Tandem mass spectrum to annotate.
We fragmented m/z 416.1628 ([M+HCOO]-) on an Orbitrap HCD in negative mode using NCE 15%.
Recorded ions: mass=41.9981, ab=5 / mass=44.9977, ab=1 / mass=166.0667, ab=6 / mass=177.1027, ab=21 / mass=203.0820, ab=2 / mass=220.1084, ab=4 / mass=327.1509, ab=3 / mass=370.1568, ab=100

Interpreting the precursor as [M+HCOO]- gives M = 416.1628 - 44.9982, i.e. 371.1646 Da.
Of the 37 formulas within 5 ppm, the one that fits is C20H22FN3O3 (+0.2 ppm, RDBE 11).
Main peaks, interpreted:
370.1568 C20H21FN3O3-, loss of formic acid from the adduct (CH2O2)
220.1084 C11H14N3O2-, loss of C10H9FO3
177.1027 C10H13N2O-, loss of C11H10FNO4
41.9981 CNO-, loss of C20H23FN2O4; cyanate
Substructures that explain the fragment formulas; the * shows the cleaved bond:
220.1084 *NC(=O)Nc1cc(C)c(NC(C)=O)c(C)c1
177.1027 *Nc1cc(C)c(NC(C)=O)c(C)c1
Confirmed: CC(=O)Nc1c(C)cc(NC(=O)NC2COc3ccc(F)cc3C2)cc1C (C20H22FN3O3).
